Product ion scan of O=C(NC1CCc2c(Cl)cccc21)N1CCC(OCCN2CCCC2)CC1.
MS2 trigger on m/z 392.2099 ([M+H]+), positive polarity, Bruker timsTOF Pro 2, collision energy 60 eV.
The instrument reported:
[67.0549,33] = C5H7+, [82.0663,43] = C5H8N+, [84.0814,536] = C5H10N+, [96.0809,28] = C6H10N+, [98.0970,869] = C6H12N+, [110.0608,79] = C6H8NO+, [112.0764,24] = C6H10NO+, [114.0917,67] = C6H12NO+, [115.0549,527] = C9H7+, [116.0621,637] = C9H8+,
[116.1075,315] = C6H14NO+, [127.0874,58] = C6H11N2O+, [149.0164,31] = C9H6Cl+, [151.0315,999] = C9H8Cl+, [225.1609,74] = C12H21N2O2+
